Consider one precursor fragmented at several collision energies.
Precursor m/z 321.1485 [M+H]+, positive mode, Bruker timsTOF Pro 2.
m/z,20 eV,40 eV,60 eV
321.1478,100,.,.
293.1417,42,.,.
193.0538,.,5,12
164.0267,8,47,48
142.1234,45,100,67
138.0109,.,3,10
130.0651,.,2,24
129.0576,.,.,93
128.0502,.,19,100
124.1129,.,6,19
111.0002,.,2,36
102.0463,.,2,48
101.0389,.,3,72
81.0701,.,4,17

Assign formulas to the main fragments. 142.1234 C8H16NO+; 124.1129 C8H14N+; 111.0002 C6H4Cl+; 81.0701 C6H9+. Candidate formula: C16H21ClN4O. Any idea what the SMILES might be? OCCC1CCCN(Cc2cn(-c3ccc(Cl)cc3)nn2)C1. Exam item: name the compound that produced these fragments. 2-(1-{[1-(4-chlorophenyl)-1H-1,2,3-triazol-4-yl]methyl}piperidin-3-yl)ethan-1-ol.
